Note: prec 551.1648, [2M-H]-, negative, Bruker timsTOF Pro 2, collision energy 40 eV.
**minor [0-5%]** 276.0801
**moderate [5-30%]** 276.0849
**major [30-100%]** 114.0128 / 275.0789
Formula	C10H14F2N4OS
Fragments	275.0789 C10H13F2N4OS-, 114.0128 C3H4N3S-
Smiles	Cc1nnc(NC(=O)NCCC2CC(F)(F)C2)s1
